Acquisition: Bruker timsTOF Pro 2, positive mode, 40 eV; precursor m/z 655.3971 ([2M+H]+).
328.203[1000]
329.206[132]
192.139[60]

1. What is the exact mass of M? 327.1947
2. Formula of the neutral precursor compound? C19H25N3O2
3. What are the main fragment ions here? 328.203 C19H26N3O2+; 192.139 C12H18NO+
4. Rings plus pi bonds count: 9
5. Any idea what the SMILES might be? COc1ccc2c(c1)C(C)CN(C(=O)Cc1c(C)n[nH]c1C)CC2
